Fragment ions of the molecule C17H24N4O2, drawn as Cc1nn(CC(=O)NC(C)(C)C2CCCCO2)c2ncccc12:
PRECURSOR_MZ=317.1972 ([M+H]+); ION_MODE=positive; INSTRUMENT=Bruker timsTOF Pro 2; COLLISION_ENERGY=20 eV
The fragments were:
strong (>30%): 127.113 [C8H15O+] 191.093 [C9H11N4O+] 317.198 [C17H25N4O2+]
medium (5-30%): 146.072 [C8H8N3+]
CCS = 181.5
